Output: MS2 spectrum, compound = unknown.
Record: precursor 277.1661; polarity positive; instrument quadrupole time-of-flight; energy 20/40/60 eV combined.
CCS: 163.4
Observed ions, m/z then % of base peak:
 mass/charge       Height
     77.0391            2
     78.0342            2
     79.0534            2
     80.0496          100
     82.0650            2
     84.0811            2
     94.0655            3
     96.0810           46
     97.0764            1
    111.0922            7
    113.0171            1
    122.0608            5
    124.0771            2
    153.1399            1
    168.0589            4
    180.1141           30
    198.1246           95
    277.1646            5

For [M+H]+ the neutral molecule weighs 277.1661 - 1.0073 = 276.1588.
9 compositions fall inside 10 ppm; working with C14H20N4O2 (+0.7 ppm; RDBE 7).
Peak-by-peak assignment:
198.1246 C9H16N3O2+, loss of C5H5N
180.1141 C9H14N3O+, loss of C5H7NO
111.0922 C6H11N2+, loss of C8H10N2O2
96.0810 C6H10N+, loss of C8H11N3O2
80.0496 C5H6N+, loss of C9H15N3O2
Matched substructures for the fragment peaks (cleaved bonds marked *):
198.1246 *N1CCCC(O)(Cc2nc(C)no2)C1
180.1141 *N1CCCC(*)(Cc2nc(C)no2)C1
80.0496 *Cc1cc[nH]c1
In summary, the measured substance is C1CCC(O)(Cc2nc(C)no2)CN1Cc1cc[nH]c1, of composition C14H20N4O2.
